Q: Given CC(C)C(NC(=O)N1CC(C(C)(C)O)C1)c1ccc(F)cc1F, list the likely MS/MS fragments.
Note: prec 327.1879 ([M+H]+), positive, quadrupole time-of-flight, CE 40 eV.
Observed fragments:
over 30% | 127.036
5 to 30% | 141.051
up to 5% | 169.083
